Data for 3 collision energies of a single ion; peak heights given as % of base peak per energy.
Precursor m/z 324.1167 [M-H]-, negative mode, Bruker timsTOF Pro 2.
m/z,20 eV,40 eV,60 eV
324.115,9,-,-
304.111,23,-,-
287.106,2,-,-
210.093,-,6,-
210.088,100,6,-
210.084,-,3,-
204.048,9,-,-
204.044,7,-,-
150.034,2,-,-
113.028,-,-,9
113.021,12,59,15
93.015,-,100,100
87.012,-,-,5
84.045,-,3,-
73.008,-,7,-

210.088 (C9H12N3O3-) rules the low-energy spectrum, and 93.015 (C6H2F-) rules the high-energy one.
Peak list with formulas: 304.111 C15H15FN3O3-; 210.088 C9H12N3O3-; 113.021 C6H3F2-; 93.015 C6H2F-
Give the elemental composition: C15H17F2N3O3
Give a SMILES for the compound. N1CCN(C(=O)CCCNC(=O)c2ccc(F)cc2F)CC1=O
What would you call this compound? 2,4-difluoro-N-[4-oxo-4-(3-oxopiperazin-1-yl)butyl]benzamide
